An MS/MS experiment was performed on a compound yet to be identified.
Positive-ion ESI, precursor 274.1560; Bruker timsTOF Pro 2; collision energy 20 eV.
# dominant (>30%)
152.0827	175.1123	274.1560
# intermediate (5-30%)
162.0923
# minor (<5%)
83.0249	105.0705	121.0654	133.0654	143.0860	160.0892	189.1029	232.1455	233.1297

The [M+H]+ assignment implies a neutral mass of 274.1560 - 1.0073 = 273.1487 Da.
There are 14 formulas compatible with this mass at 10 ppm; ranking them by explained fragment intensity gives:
C15H19N3O2 +3.6 ppm, 100%
C8H16FN9O +9.3 ppm, 100%
C10H17F2N7 -9.6 ppm, 92%
C12H23ClF3N +5.9 ppm, 84%
Candidate C15H19N3O2 preferred (+3.6 ppm, RDBE 8); candidates such as C8H16FN9O achieve the same coverage only with more heteroatom kinds.
Fragment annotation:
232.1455 C13H18N3O+, loss of C2H2O
175.1123 C12H15O+, loss of C3H5N3O
162.0923 C10H12NO+, loss of C5H8N2O
152.0827 C7H10N3O+, loss of C8H10O
133.0654 C9H9O+, loss of C6H11N3O
Possible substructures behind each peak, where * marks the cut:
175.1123 *CCCC(*)c1ccc(OC)c(C)c1
152.0827 *C1CCCN1c1nnc(C)o1
133.0654 *C(*)c1ccc(OC)c(C)c1
Compound: c1(N2CCCC2c2ccc(OC)c(C)c2)nnc(C)o1; Formula: C15H19N3O2
